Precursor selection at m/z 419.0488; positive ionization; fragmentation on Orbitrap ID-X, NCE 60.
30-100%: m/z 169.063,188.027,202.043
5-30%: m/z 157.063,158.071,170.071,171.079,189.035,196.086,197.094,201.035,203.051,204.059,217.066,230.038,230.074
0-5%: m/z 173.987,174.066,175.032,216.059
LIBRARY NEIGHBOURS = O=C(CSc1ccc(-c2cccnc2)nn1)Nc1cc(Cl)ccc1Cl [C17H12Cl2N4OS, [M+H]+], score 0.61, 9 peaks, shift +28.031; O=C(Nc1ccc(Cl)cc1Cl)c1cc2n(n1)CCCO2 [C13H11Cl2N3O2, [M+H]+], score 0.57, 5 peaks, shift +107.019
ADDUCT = [M+H]+
NEUTRAL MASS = 418.0422
CANDIDATE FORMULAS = C25H10N2O3S (+0.7 ppm), C19H16Cl2N4OS (-1.6 ppm), C13H13F2N6O4PS (-2.3 ppm), C16H17Cl2FN4O2S (-4.3 ppm), C13H20ClFN2O6S2 (-4.8 ppm); 159 CHNOPSFCl formulas within 5 ppm
FORMULA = C19H16Cl2N4OS
SMILES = N#Cc1cc2c(nc1SCC(=O)Nc1cc(Cl)ccc1Cl)C1CCN2CC1
